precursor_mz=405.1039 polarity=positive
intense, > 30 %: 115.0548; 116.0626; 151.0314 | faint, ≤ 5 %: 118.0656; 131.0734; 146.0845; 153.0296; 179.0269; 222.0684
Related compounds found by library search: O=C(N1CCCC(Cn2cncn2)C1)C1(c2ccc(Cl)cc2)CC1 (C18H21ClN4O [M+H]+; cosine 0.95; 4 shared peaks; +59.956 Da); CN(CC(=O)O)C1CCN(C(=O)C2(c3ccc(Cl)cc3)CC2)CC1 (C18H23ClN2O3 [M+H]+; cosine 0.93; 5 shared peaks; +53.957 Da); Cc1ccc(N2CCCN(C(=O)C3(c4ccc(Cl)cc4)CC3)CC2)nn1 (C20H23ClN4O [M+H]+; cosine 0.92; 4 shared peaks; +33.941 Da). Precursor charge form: [M+H]+. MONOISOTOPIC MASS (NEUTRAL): 404.0961. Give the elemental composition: C20H21ClN2O3S. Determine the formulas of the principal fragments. 151.0314 C9H8Cl+, 116.0626 C9H8+, 115.0548 C9H7+. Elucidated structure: CS(=O)(=O)N1CCN(C(=O)C2(c3cccc(Cl)c3)CC2)Cc2ccccc21. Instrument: Bruker timsTOF Pro 2. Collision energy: 40 eV. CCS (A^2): 186.8.
